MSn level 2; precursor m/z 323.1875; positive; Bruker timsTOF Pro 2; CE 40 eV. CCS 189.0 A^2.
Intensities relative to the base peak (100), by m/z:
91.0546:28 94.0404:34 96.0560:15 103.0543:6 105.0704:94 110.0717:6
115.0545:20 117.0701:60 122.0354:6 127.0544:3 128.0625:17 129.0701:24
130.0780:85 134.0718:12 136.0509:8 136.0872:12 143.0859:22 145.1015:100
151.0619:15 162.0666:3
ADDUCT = [M+H]+
NEUTRAL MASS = 322.1794
PRECURSOR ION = C19H23N4O+
FRAGMENTS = 145.1015 C11H13+; 130.0780 C10H10+; 105.0704 C8H9+
DIAGNOSTIC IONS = 91.0546 = benzyl/tropylium
FORMULA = C19H22N4O
RDBE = 11
GROUPS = amide; aniline nitrogen; benzene ring
SMILES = Cc1ccccc1C1CC(N(C(=O)c2nccnc2N)C2CC2)C1
NAME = 3-amino-N-cyclopropyl-N-[3-(2-methylphenyl)cyclobutyl]pyrazine-2-carboxamide
